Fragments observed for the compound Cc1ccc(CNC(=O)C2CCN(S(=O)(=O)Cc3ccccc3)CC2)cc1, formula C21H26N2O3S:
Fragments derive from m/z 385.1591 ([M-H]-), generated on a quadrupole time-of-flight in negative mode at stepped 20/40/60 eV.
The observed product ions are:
78.9735 / 10 = HNO2S- | 152.9998 / 4 | 155.0172 / 7 = C7H7O2S- | 170.0279 / 28 = C7H8NO2S- | 229.1344 / 3 = C14H17N2O- | 231.1515 / 52 = C14H19N2O- | 385.1605 / 100 = C21H25N2O3S-
